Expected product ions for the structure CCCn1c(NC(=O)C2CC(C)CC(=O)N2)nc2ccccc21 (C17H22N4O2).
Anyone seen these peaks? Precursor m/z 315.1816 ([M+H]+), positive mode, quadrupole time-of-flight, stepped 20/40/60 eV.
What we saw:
MAJOR, > 30 %: 134.0719; 176.1189; 315.1827 | MODERATE, 5–30 %: 69.0338; 112.0762 | MINOR, ≤ 5 %: 92.0500; 160.0513; 202.0978; 270.1612
Collision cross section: 176.0
